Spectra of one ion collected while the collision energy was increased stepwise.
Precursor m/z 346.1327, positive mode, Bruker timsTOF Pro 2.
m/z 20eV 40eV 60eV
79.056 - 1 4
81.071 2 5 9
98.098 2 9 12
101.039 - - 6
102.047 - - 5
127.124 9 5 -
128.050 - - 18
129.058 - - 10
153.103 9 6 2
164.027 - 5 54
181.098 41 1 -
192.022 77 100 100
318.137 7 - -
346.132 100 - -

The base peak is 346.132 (C18H21ClN3O2+) when the collision energy is low and 192.022 (C10H7ClNO+) when it is high.
Which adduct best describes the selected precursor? [M+H]+
So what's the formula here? C18H20ClN3O2
Connectivity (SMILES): c1cc2[nH]c(C)c(C(=O)N3CC(=O)NC4CCCCC43)c2cc1Cl
